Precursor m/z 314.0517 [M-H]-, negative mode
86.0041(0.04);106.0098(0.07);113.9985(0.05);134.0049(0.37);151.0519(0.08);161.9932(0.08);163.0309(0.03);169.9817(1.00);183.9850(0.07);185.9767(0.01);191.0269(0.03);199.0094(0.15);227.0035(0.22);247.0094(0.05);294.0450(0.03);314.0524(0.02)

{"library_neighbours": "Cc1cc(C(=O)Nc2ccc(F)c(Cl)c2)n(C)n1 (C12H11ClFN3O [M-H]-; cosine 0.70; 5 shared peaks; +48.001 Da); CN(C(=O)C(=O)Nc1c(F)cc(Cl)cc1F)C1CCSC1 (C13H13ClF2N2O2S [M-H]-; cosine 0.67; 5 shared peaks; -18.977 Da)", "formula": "C13H12ClF2N3O2", "precursor_ion": "C13H11ClF2N3O2-", "fragments": "227.0035 C9H5ClFN2O2-; 169.9817 C7H2ClFNO-; 161.9932 C6H3ClF2N-; 151.0519 C7H7N2O2-; 134.0049 C7HFNO-", "groups": "amide, nitrile, benzene ring, aryl fluoride, aryl chloride", "smiles": "CC(CC#N)N(C)C(=O)C(=O)Nc1c(F)cc(Cl)cc1F", "instrument": "Bruker timsTOF Pro 2", "collision_energy": "20/40/60 eV combined", "ccs": "168.1"}
